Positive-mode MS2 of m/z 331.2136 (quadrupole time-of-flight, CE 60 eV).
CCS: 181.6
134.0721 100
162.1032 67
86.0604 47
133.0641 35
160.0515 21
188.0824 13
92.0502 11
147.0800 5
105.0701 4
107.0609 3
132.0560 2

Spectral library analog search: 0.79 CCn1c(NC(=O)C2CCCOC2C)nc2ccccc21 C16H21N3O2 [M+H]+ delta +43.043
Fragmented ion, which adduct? [M+H]+
Candidate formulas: C18H26N4O2 (+2.3 ppm), C18H34OS2 (+3.7 ppm), C12H28F2N4O4 (-4.7 ppm); 20 CHNOPSFCl formulas within 10 ppm
Chemical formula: C18H26N4O2
Precursor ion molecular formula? C18H27N4O2+
Interpreted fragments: 162.1032 C9H12N3+, 134.0721 C7H8N3+, 86.0604 C4H8NO+
For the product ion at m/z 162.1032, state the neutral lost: C9H15NO2
Key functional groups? amide, benzene ring, imidazole
Structure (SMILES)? CCn1c(NC(=O)CCCNC(=O)C(C)(C)C)nc2ccccc21
